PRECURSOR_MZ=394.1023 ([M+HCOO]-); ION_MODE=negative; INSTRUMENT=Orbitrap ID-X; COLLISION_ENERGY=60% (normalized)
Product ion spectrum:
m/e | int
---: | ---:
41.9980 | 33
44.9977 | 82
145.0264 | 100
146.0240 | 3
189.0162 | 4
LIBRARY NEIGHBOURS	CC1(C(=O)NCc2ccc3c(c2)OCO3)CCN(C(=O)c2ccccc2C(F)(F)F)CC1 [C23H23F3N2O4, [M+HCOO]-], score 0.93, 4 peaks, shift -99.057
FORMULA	C17H14F3N3O2
SMILES	Cn1nccc1-c1ccc(CNC(=O)c2ccccc2C(F)(F)F)o1
